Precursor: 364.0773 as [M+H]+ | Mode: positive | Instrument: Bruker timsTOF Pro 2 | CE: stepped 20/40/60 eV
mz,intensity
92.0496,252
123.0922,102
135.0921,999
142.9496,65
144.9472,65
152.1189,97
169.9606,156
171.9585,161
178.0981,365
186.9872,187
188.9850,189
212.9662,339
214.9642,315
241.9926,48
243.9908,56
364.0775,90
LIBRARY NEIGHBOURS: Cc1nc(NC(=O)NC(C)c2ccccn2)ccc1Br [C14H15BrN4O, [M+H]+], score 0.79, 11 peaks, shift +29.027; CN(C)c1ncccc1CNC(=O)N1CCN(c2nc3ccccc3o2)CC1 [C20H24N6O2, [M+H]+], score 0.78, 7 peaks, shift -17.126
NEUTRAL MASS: 363.0695
FORMULA: C15H18BrN5O
PRECURSOR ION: C15H19BrN5O+
FRAGMENTS: 212.9662 C7H6BrN2O+; 178.0981 C9H12N3O+; 135.0921 C8H11N2+
SMILES: c1cc(NC(=O)NCc2cccnc2N(C)C)nc(C)c1Br
NAME: 1-(5-bromo-6-methylpyridin-2-yl)-3-{[2-(dimethylamino)pyridin-3-yl]methyl}urea
